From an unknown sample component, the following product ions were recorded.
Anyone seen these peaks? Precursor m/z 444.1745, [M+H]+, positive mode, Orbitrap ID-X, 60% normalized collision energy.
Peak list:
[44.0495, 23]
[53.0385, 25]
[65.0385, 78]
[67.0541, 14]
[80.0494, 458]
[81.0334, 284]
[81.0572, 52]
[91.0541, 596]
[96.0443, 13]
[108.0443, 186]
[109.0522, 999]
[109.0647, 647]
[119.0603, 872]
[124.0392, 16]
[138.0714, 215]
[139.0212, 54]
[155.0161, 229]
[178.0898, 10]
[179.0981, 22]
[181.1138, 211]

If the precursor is [M+H]+, then M = 444.1745 - 1.0073 = 443.1672 Da.
Mass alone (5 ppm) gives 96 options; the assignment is C23H26FN3O3S, error -1.5 ppm, RDBE 12.
Can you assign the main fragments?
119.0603 C7H7N2+, loss of C16H20FNO3S
109.0522 C6H7NO+, loss of C17H20FN2O2S
91.0541 C7H7+, loss of C16H20FN3O3S
81.0334 C5H5O+, loss of C18H22FN3O2S
80.0494 C5H6N+, loss of C18H21FN2O3S
Rough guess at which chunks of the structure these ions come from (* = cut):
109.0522 *NCC(*)c1ccco1
91.0541 *c1ccc(C)cc1
81.0334 *C(*)c1ccco1
Output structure Cc1ccc(S(=O)(=O)NCC(c2ccco2)N2CCN(c3ccccc3F)CC2)cc1, formula C23H26FN3O3S.
